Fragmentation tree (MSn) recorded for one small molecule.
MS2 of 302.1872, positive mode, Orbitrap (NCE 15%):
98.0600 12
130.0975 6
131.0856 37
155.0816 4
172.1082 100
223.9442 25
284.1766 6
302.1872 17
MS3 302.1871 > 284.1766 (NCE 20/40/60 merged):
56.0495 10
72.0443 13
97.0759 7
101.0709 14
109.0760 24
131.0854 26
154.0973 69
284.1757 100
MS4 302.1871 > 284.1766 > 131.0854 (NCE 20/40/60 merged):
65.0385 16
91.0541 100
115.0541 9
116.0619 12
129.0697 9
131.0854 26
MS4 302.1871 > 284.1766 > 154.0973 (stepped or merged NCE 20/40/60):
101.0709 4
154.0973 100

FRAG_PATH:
C17H24N3O2+ -(H2O)-> C17H22N3O+ -(C7H11N3O)-> C10H11+
C17H24N3O2+ -(H2O)-> C17H22N3O+ -(C10H10)-> C7H12N3O+
Adduct: [M+H]+
Formula: C17H23N3O2
Smiles: O=C1CCN(CC(=O)NC2CCCc3ccccc32)CCN1
